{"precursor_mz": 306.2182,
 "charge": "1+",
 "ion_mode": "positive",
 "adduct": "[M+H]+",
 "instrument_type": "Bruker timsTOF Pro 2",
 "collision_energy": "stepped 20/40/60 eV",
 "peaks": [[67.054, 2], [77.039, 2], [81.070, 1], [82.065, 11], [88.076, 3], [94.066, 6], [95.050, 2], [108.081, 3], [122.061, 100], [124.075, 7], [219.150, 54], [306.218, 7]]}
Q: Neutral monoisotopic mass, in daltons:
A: 305.2103
Q: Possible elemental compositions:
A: C14H28FN3O3 (-1.8 ppm), C17H27N3O2 (+2.0 ppm), C10H24FN9O (+7.0 ppm), C12H25F2N7 (-9.9 ppm); 10 CHNOPSFCl formulas within 10 ppm
Q: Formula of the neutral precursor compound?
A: C17H27N3O2
Q: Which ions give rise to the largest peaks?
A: 219.150 C13H19N2O+, 124.075 C7H10NO+, 122.061 C7H8NO+, 94.066 C6H8N+, 82.065 C5H8N+
Q: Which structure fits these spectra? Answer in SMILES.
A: Cc1ccc(C(=O)N2CCC(C)(N3CCOCC3)CC2)n1C
